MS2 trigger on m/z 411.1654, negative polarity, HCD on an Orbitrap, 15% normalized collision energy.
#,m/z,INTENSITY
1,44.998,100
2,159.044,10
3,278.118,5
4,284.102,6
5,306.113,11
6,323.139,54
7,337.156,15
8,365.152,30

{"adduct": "[M+HCOO]-", "formula": "C18H21F3N4O", "groups": "amide; tertiary amine; benzene ring; piperidine; pyrazole; trifluoromethyl", "smiles": "O=C(NCc1ccccc1-n1cccn1)C1CCCN(CC(F)(F)F)C1"}
